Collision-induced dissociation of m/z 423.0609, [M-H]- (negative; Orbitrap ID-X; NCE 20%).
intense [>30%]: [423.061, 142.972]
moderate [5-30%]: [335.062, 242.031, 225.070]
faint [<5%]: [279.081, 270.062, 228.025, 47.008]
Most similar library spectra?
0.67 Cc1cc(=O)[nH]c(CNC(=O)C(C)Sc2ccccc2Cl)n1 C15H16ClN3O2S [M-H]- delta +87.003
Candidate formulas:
C11H23Cl2N4O7P (+0.1 ppm), C19H21ClN2O3S2 (-0.1 ppm), C15H19F2N2O6PS (+2.9 ppm), C11H19F2N2O11P (-3.0 ppm); 151 CHNOPSFCl formulas within 5 ppm
What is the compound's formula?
C19H21ClN2O3S2
Formula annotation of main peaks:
279.081 C13H15N2O3S-; 225.070 C10H13N2O2S-; 142.972 C6H4ClS-
Resolved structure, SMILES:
CC(Sc1ccc(Cl)cc1)C(=O)Nc1ccc(S(=O)(=O)N2CCCC2)cc1
